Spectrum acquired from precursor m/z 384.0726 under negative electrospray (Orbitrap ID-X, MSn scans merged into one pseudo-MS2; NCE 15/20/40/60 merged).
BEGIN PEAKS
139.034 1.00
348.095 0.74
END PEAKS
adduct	[M+Cl]-
neutral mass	349.1031
formula	C15H19N5OS2
fragments	348.095 C15H18N5OS2-; 139.034 C6H7N2S-
neutral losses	ClH (hydrogen chloride) to 348.095
smiles	O=C(Nc1nc(C2CC2)cs1)NC1CCN(c2nccs2)CC1
